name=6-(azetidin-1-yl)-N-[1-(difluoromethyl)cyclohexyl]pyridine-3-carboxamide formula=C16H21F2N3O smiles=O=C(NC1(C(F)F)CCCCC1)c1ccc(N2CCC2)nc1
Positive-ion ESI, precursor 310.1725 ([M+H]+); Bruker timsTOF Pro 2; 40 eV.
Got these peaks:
<pre>
107.0606:20
121.0401:51
133.0401:84
135.0922:33
150.0666:563
178.0981:147
213.1031:24
242.1297:75
282.1419:1000
310.1738:221
</pre>
CCS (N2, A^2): 179.0
